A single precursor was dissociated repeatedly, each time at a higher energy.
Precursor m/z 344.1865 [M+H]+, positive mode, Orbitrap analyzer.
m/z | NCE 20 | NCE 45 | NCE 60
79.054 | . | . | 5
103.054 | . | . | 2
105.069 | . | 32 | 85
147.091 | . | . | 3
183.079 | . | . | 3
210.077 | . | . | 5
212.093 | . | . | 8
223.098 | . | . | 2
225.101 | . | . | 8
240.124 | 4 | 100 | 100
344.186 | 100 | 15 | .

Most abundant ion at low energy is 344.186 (C21H22N5+); at high energy it is 240.124 (C13H14N5+).
FORMULA: C21H21N5
SMILES: CCc1ccc(Nc2ncnc3c2cnn3Cc2ccc(C)cc2)cc1
